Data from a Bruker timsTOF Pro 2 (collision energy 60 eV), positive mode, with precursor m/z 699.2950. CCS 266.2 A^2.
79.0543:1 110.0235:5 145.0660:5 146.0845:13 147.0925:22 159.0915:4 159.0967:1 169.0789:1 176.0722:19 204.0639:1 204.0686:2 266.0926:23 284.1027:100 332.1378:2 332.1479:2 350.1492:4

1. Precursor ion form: [2M+H]+
2. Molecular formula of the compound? C20H19N3O3
3. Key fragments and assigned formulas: 284.1027 C15H14N3O3+, 266.0926 C15H12N3O2+, 147.0925 C9H11N2+
4. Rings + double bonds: 13
5. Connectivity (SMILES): N(C(=O)CN1C(=O)C2C3C=CC(C3)C2C1=O)c1ccc2[nH]c(C)cc2c1
